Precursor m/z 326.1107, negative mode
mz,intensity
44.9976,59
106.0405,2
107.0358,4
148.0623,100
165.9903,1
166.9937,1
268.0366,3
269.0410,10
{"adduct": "[M+HCOO]-", "formula": "C11H15N5O4", "rdbe": "7", "smiles": "Cc1nc(N)c2ncn(C3OC(CO)C(O)C3O)c2n1", "name": "2-Methyladenosine", "instrument": "Orbitrap ID-X", "collision_energy": "60% (normalized)"}
